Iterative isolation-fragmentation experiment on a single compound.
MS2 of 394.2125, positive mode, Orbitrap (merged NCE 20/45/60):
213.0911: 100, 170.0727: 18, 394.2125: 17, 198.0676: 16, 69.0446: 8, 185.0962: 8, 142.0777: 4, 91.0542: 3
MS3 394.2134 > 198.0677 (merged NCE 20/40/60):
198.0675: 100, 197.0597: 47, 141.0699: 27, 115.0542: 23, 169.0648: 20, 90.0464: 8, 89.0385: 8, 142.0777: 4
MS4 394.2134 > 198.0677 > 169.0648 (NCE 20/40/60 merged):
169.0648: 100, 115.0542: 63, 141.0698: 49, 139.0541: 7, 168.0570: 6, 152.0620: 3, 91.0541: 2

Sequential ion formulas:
C23H28N3O3+ -(C10H18N3O)-> C13H10O2+ -(CHO)-> C12H9O+
Question: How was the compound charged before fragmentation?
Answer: [M+H]+
Question: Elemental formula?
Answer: C23H27N3O3
Question: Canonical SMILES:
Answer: COc1ccccc1Oc1ccc(CNC2CC(Cn3ccnc3)CC2O)cc1
